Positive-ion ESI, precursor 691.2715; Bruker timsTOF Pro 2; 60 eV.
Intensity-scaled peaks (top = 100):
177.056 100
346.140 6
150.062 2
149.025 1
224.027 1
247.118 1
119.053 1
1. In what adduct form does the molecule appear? [2M+H]+
2. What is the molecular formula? C17H19N3O5
3. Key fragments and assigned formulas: 346.140 C17H20N3O5+, 177.056 C10H9O3+
4. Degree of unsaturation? 10
5. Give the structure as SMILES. O=C(NC1COCC1Oc1cn[nH]c1)c1cccc2c1OCCCO2
